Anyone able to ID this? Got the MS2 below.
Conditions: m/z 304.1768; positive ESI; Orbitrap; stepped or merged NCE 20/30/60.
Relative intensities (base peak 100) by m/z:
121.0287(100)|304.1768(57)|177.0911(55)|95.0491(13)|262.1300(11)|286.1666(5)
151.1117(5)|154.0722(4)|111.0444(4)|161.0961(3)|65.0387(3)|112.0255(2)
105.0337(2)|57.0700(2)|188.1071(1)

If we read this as [M+H]+, the neutral should be 304.1768 - 1.0073 = 303.1695 Da.
Q: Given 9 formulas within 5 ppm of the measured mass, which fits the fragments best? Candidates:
C15H21N5O2 0.0 ppm, 100%
C7H23ClFN9O -1.0 ppm, 59%
C15H29NOS2 +1.5 ppm, 21%
C10H22ClN9 +2.8 ppm, 36%
C14H25NO6 +4.4 ppm, 20%
Most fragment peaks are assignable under C15H21N5O2, so it is kept (0.0 ppm, RDBE 8).
Fragment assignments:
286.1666 C15H20N5O+, loss of water (H2O)
262.1300 C12H16N5O2+, loss of propene (C3H6)
177.0911 C11H13O2+, loss of C4H9N5
154.0722 C5H8N5O+, loss of C10H14O
151.1117 C10H15O+, loss of C5H7N5O
121.0287 C7H5O2+, loss of C8H17N5
95.0491 C6H7O+, loss of C9H15N5O
Fragment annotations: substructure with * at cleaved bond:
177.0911 *C(=O)c1ccc(OCCCC)cc1
154.0722 *C(=O)Nc1nnn(CCC)n1
151.1117 *c1ccc(OCCCC)cc1
121.0287 *Oc1ccc(C(*)=O)cc1
Result: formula C15H21N5O2, SMILES C(C)CCOc1ccc(C(=O)Nc2nnn(CCC)n2)cc1
